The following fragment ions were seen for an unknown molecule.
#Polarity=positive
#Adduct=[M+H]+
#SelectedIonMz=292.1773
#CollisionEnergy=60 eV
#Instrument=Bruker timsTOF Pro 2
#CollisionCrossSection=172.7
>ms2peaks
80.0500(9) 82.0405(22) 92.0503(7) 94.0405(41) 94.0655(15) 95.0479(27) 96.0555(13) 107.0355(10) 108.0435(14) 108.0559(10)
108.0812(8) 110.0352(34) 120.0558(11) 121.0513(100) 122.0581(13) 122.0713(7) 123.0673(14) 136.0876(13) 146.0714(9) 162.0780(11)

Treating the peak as [M+H]+ leaves a neutral of 292.1773 - 1.0073 = 291.1700 Da.
10 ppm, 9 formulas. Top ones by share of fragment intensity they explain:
C14H21N5O2 +1.7 ppm, 97%
C11H22FN5O3 -2.2 ppm, 24%
C12H26N3O3P -4.0 ppm, 24%
C9H22ClN9 +4.7 ppm, 24%
Taking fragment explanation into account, C14H21N5O2 ranks highest (+1.7 ppm; RDBE 7).
Can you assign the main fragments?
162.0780 C7H8N5+, loss of C7H14O2
121.0513 C5H5N4+, loss of C9H17NO2
95.0479 C6H7O+, loss of C8H15N5O
94.0655 C6H8N+, loss of C8H14N4O2
80.0500 C5H6N+, loss of C9H16N4O2
Q: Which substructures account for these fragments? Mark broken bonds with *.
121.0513 *c1cc2nncn2c(*)n1
The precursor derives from 6-(methoxymethyl)-2,2-dimethyl-4-{5-methyl-[1,2,4]triazolo[4,3-c]pyrimidin-7-yl}morpholine (C14H21N5O2), SMILES n1cn2c(C)nc(N3CC(COC)OC(C)(C)C3)cc2n1.
